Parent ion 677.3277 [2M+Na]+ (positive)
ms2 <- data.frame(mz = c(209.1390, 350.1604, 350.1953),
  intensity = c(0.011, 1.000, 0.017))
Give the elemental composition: C17H21N5O2
Write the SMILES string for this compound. Cn1cnnc1C1CN(CCCOc2cccc(C#N)c2)CCO1
Can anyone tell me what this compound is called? 3-{3-[2-(4-methyl-4H-1,2,4-triazol-3-yl)morpholin-4-yl]propoxy}benzonitrile
MS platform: Bruker timsTOF Pro 2
Energy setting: 60 eV
CCS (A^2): 256.2
